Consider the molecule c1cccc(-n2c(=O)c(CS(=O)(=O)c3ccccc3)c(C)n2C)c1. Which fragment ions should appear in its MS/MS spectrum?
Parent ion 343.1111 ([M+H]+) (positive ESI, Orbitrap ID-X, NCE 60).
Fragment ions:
201.102; 1.00 = C12H13N2O+
56.049; 0.32
68.062; 0.18
65.038; 0.14
93.033; 0.13
67.054; 0.09
186.079; 0.08 = C11H10N2O+
118.065; 0.07
111.044; 0.06
96.057; 0.05
172.076; 0.05 = C11H10NO+
173.107; 0.05 = C11H13N2+
